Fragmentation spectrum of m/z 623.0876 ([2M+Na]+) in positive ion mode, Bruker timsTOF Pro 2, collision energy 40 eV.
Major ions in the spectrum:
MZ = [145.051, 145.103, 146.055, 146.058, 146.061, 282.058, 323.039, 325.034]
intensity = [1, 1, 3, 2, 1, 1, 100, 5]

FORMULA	C11H10F2N4O2S
GROUPS	sulfonamide; benzene ring; aryl fluoride
SMILES	O=S(=O)(c1cccc(F)c1F)N1CCCn2ncnc21
